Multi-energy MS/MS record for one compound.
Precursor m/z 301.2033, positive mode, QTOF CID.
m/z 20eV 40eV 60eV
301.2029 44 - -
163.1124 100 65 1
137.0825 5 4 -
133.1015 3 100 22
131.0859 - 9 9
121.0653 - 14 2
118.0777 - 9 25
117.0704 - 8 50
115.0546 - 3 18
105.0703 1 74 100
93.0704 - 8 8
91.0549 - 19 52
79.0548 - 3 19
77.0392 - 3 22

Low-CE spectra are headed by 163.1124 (C11H15O+); high-CE spectra are headed by 105.0703 (C8H9+).
{"adduct": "[M+H]+", "formula": "C17H24N4O", "smiles": "[nH]1ncnc1C1CCCN1Cc1cc(C(C)C)ccc1OC"}
